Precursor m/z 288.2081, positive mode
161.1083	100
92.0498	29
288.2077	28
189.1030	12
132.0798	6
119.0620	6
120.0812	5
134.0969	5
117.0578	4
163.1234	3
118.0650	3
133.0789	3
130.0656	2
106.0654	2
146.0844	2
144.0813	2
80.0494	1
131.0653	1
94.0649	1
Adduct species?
[M+H]+
Candidate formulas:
C14H26FN3O2 (-0.3 ppm), C17H25N3O (+3.7 ppm), C7H23F2N9O (+5.1 ppm), C10H22FN9 (+9.1 ppm); 8 CHNOPSFCl formulas within 10 ppm
Candidate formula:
C17H25N3O
Looking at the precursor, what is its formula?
C17H26N3O+
Give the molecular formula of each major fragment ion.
189.1030 C11H13N2O+, 161.1083 C10H13N2+, 92.0498 C6H6N+
SMILES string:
CC1CCCN(C(=O)CN(Cc2ccccn2)C2CC2)C1
Instrument:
Bruker timsTOF Pro 2
CE:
20/40/60 eV combined
CCS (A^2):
170.3
